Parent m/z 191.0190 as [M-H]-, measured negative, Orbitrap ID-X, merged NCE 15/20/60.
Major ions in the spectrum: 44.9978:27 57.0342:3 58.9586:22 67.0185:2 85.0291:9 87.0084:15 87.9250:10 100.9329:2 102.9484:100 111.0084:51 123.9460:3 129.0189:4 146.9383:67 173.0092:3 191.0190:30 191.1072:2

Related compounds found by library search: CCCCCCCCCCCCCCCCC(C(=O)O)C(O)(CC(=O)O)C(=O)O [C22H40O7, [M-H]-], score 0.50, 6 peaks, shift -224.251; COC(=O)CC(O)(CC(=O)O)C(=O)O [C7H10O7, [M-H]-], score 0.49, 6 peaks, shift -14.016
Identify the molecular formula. C6H8O7
What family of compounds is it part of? Tricarboxylic acids and derivatives
npclassifier: Fatty acids > Fatty Acids and Conjugates > Hydroxy fatty acids
Functional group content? carboxylic acid; alcohol
What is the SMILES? O=C(O)CC(O)(CC(=O)O)C(=O)O
Compound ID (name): citric acid
Occurrence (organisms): Caenorhabditis elegans, Aronia melanocarpa, Vaccinium macrocarpon, among others
